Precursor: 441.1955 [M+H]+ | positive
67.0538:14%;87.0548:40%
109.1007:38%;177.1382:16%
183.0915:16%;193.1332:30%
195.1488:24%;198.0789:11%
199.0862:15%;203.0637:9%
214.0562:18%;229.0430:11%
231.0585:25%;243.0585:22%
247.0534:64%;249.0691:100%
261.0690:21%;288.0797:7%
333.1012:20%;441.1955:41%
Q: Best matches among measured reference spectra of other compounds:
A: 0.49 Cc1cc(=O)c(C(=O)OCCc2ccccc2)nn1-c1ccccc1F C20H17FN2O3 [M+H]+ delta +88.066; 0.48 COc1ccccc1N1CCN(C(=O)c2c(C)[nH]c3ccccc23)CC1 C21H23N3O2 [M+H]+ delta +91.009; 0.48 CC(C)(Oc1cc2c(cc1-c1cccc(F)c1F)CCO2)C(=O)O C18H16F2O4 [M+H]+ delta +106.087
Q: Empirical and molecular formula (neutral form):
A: C23H28N4O3S
Q: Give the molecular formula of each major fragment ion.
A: 249.0691 C12H13N2O2S+, 247.0534 C12H11N2O2S+, 243.0585 C13H11N2OS+, 231.0585 C12H11N2OS+, 195.1488 C11H19N2O+, 193.1332 C11H17N2O+, 109.1007 C8H13+, 87.0548 C3H7N2O+
Q: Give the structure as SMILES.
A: Cc1ccc(N2CN(CC(=O)NCCC3=CCCCC3)S(=O)(=O)c3cccnc32)cc1
Q: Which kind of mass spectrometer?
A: Orbitrap ID-X
Q: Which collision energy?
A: 30% (normalized)
